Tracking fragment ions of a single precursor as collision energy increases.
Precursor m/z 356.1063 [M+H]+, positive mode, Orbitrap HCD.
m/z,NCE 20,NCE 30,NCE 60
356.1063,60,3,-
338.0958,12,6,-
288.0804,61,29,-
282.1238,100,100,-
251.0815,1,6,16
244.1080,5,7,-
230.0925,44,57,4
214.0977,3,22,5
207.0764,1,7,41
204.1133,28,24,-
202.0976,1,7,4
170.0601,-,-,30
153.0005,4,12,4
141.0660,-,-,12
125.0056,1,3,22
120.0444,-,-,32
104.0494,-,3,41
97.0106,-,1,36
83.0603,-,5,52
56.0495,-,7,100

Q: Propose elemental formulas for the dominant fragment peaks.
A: 338.0958 C18H16N3O2S+, 288.0804 C14H14N3O2S+, 282.1238 C16H16N3O2+, 251.0815 C15H11N2O2+, 230.0925 C12H12N3O2+, 214.0977 C12H12N3O+, 204.1133 C11H14N3O+, 170.0601 C11H8NO+
Q: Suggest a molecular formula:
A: C18H17N3O3S
Q: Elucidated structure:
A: Cc1c(N2C(=O)CSC2c2ccco2)c(=O)n(-c2ccccc2)n1C
Q: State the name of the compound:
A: 3-(1,5-dimethyl-3-oxo-2-phenyl-2,3-dihydro-1H-pyrazol-4-yl)-2-(2-furyl)-1,3-thiazolidin-4-one
